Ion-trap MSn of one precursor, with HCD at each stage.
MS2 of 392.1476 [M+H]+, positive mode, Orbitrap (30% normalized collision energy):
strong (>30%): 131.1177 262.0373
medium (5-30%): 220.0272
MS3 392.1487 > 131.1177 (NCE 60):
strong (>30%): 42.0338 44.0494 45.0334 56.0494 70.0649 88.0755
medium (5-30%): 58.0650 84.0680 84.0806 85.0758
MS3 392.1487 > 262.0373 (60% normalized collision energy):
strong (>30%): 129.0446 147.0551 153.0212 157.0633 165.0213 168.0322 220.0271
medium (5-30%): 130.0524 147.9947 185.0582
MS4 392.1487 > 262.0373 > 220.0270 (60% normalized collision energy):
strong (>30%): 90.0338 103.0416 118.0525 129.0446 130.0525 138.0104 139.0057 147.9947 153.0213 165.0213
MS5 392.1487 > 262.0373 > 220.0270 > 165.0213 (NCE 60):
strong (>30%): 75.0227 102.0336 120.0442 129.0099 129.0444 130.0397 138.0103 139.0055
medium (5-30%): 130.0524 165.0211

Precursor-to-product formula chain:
C18H23ClN5O3+ -(C12H8ClN3O2)-> C6H15N2O+
C18H23ClN5O3+ -(C6H14N2O)-> C12H9ClN3O2+ -(C2H2O)-> C10H7ClN3O+ -(C2HNO)-> C8H6ClN2+
Neutral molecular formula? C18H22ClN5O3. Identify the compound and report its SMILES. CC(=O)Nc1c(C(=O)N2CCN(CCO)CC2)cnn1-c1ccccc1Cl. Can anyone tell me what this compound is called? N-[2-(2-chlorophenyl)-4-[4-(2-hydroxyethyl)piperazine-1-carbonyl]pyrazol-3-yl]acetamide.
